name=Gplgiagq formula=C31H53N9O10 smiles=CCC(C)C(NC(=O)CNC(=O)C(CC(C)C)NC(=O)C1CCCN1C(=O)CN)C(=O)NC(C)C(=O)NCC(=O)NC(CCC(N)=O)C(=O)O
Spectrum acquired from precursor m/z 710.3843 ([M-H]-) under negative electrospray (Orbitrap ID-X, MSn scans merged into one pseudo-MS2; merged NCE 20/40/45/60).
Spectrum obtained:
127.0511 (215, C5H7N2O2-), 129.1030 (163, C6H13N2O-), 140.0827 (289, C6H10N3O-), 145.0617 (304, C5H9N2O3-), 151.0874 (175, C8H11N2O-), 186.1244 (158, C8H16N3O2-), 211.1195 (219, C9H15N4O2-), 226.1555 (229, C11H20N3O2-), 229.1299 (205, C9H17N4O3-), 283.1766 (262), 342.2134 (191), 710.3816 (999, C31H52N9O10-)
